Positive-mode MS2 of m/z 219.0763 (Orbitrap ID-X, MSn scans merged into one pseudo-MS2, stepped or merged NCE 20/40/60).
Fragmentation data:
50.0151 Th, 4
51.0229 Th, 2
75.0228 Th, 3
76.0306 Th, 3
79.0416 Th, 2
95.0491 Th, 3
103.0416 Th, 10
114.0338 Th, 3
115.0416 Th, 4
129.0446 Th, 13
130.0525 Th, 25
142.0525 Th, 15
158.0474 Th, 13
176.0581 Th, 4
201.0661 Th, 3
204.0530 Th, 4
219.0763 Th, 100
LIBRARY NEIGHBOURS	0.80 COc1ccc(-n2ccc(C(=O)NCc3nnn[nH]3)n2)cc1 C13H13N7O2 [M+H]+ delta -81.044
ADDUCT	[M+H]+
NEUTRAL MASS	218.0691
FORMULA	C11H10N2O3
FRAGMENTS	204.0530 C10H8N2O3+; 176.0581 C9H8N2O2+; 158.0474 C9H6N2O+; 142.0525 C9H6N2+; 130.0525 C8H6N2+; 129.0446 C8H5N2+; 95.0491 C6H7O+; 76.0306 C6H4+
SMILES	COc1cccc(-n2ccc(C(=O)O)n2)c1
